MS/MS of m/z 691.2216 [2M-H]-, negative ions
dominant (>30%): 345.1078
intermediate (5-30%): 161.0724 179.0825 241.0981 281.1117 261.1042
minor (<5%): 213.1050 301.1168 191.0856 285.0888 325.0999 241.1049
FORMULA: C15H17F3N2O4
RDBE: 7
SMILES: CC(C)c1cc(C(=O)N2CC(C(=O)O)C(C(F)(F)F)C2)cc(O)n1
INSTRUMENT: Bruker timsTOF Pro 2
COLLISION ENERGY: stepped 20/40/60 eV
CCS: 241.4
